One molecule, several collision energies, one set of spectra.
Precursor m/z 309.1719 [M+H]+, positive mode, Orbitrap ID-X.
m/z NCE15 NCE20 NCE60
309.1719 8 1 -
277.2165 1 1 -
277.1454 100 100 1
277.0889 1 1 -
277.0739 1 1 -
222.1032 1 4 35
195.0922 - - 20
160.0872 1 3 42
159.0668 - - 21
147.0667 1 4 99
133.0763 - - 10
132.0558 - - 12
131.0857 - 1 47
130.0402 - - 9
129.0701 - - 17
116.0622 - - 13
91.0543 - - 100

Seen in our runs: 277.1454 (C17H17N4+) tops the low-energy scan, 91.0543 (C7H7+) tops the high-energy scan.
FRAGMENTS: 277.1454 C17H17N4+, 159.0668 C8H7N4+, 147.0667 C7H7N4+, 132.0558 C7H6N3+, 131.0857 C10H11+, 129.0701 C10H9+, 116.0622 C9H8+, 91.0543 C7H7+
FORMULA: C18H20N4O
SMILES: CCC(CNc1ncnc2cnccc12)(OC)c1ccccc1
